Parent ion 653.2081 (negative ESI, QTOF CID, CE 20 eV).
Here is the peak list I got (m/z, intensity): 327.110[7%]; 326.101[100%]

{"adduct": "[2M-H]-", "neutral_mass": "327.1082", "formula": "C16H16F3NO3", "fragments": "326.101 C16H15F3NO3-", "rdbe": "8"}
